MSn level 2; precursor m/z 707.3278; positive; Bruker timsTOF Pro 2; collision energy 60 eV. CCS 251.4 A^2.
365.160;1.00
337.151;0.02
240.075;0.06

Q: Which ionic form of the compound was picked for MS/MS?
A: [2M+Na]+
Q: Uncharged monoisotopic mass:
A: 342.1692
Q: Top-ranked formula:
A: C18H22N4O3
Q: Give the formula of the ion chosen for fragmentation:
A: C36H44N8NaO6+
Q: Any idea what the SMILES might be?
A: Cc1c(CC(=O)N2CCCC(C)(C(=O)O)C2)nnn1-c1ccccc1
